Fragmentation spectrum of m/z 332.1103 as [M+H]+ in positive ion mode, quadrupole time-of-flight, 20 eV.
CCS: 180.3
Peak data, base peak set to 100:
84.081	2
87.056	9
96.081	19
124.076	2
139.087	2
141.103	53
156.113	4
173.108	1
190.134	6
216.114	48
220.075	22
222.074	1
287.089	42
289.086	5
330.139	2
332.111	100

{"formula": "C13H21N3O3S2", "smiles": "c1cc(CC)sc1S(=O)(=O)NC1CCN(CC(N)=O)CC1"}
